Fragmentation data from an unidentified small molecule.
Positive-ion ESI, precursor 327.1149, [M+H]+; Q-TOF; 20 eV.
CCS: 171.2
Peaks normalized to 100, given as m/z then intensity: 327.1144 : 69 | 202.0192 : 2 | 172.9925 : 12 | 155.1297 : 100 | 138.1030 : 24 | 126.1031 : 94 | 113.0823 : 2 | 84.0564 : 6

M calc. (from [M+H]+): 327.1149 - 1.0073 = 326.1076 Da
Accurate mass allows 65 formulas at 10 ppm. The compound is C15H20Cl2N4 (+3.4 ppm, 7 rings plus double bonds).
Explaining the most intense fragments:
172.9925 C8H7Cl2+, loss of C7H14N4
155.1297 C7H15N4+, loss of C8H6Cl2
138.1030 C7H12N3+, loss of C8H9Cl2N
126.1031 C6H12N3+, loss of C9H9Cl2N
84.0564 C3H6N3+, loss of C12H15Cl2N
ID: CCCn1c(C)nnc1CNC(C)c1ccc(Cl)cc1Cl  FORMULA: C15H20Cl2N4
